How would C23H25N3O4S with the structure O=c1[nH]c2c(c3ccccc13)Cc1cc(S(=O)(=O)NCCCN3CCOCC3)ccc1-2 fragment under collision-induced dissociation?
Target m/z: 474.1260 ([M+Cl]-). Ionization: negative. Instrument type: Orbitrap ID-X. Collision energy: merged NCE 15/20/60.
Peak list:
<masses>207.0684 231.0683 232.0760 234.0554 235.0632 247.0629 262.0495 438.1477</masses>
<heights>6 38 9 6 8 7 2 100</heights>
<ann>"" "" "" "" "" "" "" "C23H24N3O4S-"</ann>
